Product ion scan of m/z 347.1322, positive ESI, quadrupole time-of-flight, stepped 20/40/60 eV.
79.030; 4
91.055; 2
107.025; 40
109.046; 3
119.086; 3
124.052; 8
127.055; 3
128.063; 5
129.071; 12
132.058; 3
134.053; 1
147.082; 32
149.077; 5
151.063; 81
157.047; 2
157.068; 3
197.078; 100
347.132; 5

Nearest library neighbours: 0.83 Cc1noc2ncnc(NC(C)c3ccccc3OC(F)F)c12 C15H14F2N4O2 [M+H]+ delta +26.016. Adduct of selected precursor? [M+H]+. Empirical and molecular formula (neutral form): C17H16F2N4O2. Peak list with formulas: 197.078 C11H11F2O+. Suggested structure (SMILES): Cc1noc2ncnc(NC3CCCc4cc(OC(F)F)ccc43)c12. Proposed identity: N-[6-(difluoromethoxy)-1,2,3,4-tetrahydronaphthalen-1-yl]-3-methyl-[1,2]oxazolo[5,4-d]pyrimidin-4-amine.
